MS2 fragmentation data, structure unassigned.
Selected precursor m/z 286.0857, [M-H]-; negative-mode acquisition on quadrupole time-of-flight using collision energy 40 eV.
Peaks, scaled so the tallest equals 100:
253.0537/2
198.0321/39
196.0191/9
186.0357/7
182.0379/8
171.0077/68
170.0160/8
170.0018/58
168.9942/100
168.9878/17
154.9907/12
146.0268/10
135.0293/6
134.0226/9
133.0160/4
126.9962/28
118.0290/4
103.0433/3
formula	C13H18ClNO4
smiles	c1c(CNCCC(=O)O)cc(OCC)c(OC)c1Cl
name	3-{[(3-chloro-5-ethoxy-4-methoxyphenyl)methyl]amino}propanoic acid
